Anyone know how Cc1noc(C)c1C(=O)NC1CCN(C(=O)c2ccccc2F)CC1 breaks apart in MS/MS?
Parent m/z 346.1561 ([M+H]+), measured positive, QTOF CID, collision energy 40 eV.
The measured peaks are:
below 5%: m/z 206.098 [C12H13FNO+]
5-30%: m/z 124.040 95.030 [C6H4F+] 82.030
above 30% of base peak: m/z 123.025 [C7H4FO+]
CCS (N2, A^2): 184.4
